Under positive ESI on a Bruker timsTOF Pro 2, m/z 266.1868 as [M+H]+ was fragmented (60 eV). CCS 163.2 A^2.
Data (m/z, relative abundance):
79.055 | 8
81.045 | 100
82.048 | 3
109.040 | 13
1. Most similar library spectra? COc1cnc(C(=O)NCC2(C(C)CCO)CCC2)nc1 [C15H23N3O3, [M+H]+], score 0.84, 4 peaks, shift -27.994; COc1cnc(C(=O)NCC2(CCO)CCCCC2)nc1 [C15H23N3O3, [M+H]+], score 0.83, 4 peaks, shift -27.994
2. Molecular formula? C14H23N3O2
3. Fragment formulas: 109.040 C5H5N2O+, 81.045 C4H5N2+, 79.055 C6H7+
4. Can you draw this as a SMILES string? CC(CO)(NC(=O)Cc1ccn[nH]1)C1CCCCC1
5. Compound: N-(2-cyclohexyl-1-hydroxypropan-2-yl)-2-(1H-pyrazol-5-yl)acetamide
